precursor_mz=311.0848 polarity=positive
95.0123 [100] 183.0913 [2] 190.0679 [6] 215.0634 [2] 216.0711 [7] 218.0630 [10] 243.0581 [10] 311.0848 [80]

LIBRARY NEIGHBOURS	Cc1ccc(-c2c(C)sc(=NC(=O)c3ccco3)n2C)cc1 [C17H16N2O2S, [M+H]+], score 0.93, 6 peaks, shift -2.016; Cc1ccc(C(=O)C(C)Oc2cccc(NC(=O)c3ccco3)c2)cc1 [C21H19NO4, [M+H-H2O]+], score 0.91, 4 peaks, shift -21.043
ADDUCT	[M+H]+
NEUTRAL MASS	310.0776
CANDIDATE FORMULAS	C17H14N2O2S (-0.2 ppm), C17H11F5 (-1.8 ppm), C12H15ClN6S (+2.5 ppm), C11H17Cl2FN4O (+3.8 ppm); 33 CHNOPSFCl formulas within 5 ppm
FORMULA	C17H14N2O2S
RDBE	12
SMILES	C1Cc2ccccc2-c2c1sc(=NC(=O)c1ccco1)n2C
INSTRUMENT	Orbitrap ID-X
COLLISION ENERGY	NCE 20/45/60 merged
